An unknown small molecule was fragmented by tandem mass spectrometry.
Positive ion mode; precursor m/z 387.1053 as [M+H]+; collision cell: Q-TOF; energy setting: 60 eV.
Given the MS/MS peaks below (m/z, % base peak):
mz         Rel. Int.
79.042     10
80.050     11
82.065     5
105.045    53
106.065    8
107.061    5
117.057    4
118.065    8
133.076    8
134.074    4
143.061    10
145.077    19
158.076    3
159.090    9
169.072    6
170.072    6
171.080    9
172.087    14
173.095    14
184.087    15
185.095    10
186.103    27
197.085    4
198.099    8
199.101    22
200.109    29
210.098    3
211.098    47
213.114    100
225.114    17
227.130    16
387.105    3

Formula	C19H19ClN4OS
Rdbe	12
Groups	aniline nitrogen, pyridine, morpholine, thiophene, pyrimidine, aryl chloride
Smiles	c1cnccc1-c1nc(C)c(C)c(N2CCOC(c3ccc(Cl)s3)C2)n1
